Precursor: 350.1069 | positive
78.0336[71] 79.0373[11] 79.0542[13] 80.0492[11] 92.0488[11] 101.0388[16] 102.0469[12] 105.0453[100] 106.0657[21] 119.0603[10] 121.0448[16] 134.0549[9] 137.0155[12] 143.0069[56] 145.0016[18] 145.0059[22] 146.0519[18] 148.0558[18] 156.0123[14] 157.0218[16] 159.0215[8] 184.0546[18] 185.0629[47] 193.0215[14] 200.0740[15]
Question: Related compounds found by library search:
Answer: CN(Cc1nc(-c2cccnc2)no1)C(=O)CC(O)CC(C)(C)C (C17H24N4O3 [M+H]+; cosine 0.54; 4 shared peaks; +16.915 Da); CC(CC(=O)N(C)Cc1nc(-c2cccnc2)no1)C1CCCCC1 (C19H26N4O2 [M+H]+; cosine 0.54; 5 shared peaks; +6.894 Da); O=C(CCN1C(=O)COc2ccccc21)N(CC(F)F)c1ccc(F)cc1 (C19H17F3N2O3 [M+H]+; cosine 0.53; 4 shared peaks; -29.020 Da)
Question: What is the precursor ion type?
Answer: [M+H]+
Question: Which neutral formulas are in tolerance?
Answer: C17H17ClFN3O2 (+0.8 ppm), C15H13F6N3 (-5.0 ppm), C12H20ClN5O3S (+6.0 ppm), C11H24FNO6S2 (-9.4 ppm); 82 CHNOPSFCl formulas within 10 ppm
Question: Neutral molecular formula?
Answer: C17H17ClFN3O2
Question: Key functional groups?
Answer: amide, benzene ring, pyridine, morpholine, aryl fluoride, aryl chloride
Question: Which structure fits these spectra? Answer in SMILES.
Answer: CNC(=O)c1cc(N2CCOC(c3ccc(F)c(Cl)c3)C2)ccn1
Question: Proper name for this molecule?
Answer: 4-[2-(3-chloro-4-fluorophenyl)morpholin-4-yl]-N-methylpyridine-2-carboxamide
Question: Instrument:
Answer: Bruker timsTOF Pro 2
Question: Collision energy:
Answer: 60 eV
Question: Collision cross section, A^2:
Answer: 180.8
